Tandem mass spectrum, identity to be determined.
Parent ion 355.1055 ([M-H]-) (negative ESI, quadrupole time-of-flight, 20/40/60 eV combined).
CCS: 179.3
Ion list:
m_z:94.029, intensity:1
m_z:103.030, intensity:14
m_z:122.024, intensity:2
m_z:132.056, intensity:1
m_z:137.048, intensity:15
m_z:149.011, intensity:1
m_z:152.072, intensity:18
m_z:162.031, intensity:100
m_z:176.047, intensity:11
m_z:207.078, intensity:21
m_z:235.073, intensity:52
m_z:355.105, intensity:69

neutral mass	356.1121
precursor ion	C17H15N4O5-
fragments	176.047 C8H6N3O2-, 162.031 C7H4N3O2-, 152.072 C8H10NO2-
formula	C17H16N4O5
rdbe	12
groups	amide, methoxy, benzene ring, pyridine
smiles	COc1cc(NC(=O)Cn2c(-c3ccccn3)noc2=O)cc(OC)c1
